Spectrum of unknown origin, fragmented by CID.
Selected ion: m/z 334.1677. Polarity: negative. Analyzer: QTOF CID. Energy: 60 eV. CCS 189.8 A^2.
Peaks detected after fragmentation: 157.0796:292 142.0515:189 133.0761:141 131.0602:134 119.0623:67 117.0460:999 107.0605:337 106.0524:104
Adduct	[M-H]-
Formula	C19H21N5O
Smiles	Cc1ccnn1-c1ccc(C(=O)N2CCCCC2c2ncc[nH]2)cc1
